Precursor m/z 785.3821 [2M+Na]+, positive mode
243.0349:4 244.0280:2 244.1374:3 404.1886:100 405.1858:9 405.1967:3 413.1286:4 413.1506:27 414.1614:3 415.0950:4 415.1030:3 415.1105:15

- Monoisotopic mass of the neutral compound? 381.1965
- Molecular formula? C21H24FN5O
- Inferred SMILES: Cc1cc(C)n2nc(C)c(C(=O)NC3CCN(c4cccc(F)c4)CC3)c2n1
- Instrument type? Bruker timsTOF Pro 2
- Collision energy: 20/40/60 eV combined
- Collision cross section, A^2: 280.3
